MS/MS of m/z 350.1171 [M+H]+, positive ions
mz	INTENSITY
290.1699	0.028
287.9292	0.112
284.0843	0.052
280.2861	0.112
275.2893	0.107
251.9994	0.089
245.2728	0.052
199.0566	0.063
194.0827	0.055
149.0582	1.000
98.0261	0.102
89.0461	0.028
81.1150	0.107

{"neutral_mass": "349.1096", "formula": "C16H19N3O4S", "fragments": "149.0582 C9H9O2+", "smiles": "CCOc1ccc(C(=O)NCCS(=O)(=O)Nc2ccccn2)cc1", "name": "4-ethoxy-N-{2-[(pyridin-2-yl)sulfamoyl]ethyl}benzamide", "instrument": "Bruker timsTOF Pro 2", "collision_energy": "20/40/60 eV combined", "ccs": "260.4"}
